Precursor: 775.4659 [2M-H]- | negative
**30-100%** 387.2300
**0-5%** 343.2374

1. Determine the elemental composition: C22H32N2O4
2. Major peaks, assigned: 387.2300 C22H31N2O4-; 343.2374 C21H31N2O2-
3. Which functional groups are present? carboxylic acid, amide, tertiary amine, benzene ring, piperidine
4. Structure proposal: CN(CC(=O)O)C1CCN(C(=O)c2ccc(OCC3CCCCC3)cc2)CC1
5. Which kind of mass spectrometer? Bruker timsTOF Pro 2
6. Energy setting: 60 eV
7. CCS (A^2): 284.5
